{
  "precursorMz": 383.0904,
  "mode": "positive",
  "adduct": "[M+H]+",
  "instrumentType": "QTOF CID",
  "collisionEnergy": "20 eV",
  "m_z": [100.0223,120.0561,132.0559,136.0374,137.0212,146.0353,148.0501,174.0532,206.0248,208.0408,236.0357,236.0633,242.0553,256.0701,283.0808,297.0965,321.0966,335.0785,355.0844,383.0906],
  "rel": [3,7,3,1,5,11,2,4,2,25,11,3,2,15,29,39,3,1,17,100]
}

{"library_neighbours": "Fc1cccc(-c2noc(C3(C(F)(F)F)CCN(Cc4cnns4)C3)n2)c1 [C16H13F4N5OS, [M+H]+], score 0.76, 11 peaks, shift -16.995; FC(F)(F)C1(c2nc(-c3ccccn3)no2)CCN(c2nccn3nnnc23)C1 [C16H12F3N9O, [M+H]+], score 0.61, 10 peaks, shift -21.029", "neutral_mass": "382.0824", "formula": "C15H13F3N6OS", "smiles": "FC(F)(F)C1(c2nc(-c3cccnc3)no2)CCN(Cc2cnns2)C1"}
